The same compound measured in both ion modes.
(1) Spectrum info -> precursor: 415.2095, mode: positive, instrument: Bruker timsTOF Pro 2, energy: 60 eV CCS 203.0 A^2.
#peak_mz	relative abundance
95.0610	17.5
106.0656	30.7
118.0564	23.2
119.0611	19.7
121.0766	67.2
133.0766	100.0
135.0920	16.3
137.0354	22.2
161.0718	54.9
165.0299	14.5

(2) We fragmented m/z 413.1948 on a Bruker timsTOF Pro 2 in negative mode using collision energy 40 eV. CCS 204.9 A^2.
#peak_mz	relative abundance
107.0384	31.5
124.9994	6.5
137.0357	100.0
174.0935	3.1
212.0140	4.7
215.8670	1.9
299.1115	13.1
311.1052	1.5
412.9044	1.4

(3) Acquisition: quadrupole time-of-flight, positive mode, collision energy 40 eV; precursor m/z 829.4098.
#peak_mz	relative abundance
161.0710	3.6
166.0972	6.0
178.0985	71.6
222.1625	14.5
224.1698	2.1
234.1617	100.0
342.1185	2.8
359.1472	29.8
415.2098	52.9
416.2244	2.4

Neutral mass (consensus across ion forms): 414.2022 from 415.2095 as [M+H]+; 414.2021 from 413.1948 as [M-H]-; 414.2013 from 829.4098 as [2M+H]+
Formula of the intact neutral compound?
C20H26N6O4
Fragment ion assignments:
from the [M-H]- precursor, 137.0357 C6H5N2O2-
Write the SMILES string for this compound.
Cc1ncc([N+](=O)[O-])cc1C(=O)NCC1CC(=O)N(C(C)(C)C)C1c1cnn(C)c1
